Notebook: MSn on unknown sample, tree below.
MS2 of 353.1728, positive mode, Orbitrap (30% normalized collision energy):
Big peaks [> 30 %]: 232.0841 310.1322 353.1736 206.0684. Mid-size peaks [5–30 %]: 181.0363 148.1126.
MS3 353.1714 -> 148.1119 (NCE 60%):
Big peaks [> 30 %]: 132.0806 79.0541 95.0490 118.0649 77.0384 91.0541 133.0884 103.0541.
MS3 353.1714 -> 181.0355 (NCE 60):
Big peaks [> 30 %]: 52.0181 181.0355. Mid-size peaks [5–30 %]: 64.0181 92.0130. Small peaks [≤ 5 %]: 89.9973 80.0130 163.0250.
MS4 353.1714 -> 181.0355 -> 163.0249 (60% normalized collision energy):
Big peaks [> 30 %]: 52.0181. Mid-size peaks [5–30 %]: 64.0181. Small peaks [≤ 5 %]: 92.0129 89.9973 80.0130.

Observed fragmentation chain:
C18H21N6O2+ -(C8H7N5O2)-> C10H14N+
How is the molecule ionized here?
[M+H]+
From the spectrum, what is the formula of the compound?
C18H20N6O2
SMILES:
N1(c2cccc(C)c2C)CCN(C(=O)c2[nH]nc3c(=O)[nH]cnc23)CC1
